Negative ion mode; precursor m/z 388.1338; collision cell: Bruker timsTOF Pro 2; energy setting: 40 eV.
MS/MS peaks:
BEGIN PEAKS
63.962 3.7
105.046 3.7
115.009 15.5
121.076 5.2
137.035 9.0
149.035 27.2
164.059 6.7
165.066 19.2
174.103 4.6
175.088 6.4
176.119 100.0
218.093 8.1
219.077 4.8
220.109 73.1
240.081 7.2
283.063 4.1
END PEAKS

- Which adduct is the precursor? [M-H]-
- Neutral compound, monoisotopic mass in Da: 389.1409
- Candidate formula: C19H23N3O4S
- Structure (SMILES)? Cc1ccccc1CS(=O)(=O)NC1CCN(c2ccc(C(=O)O)cn2)CC1
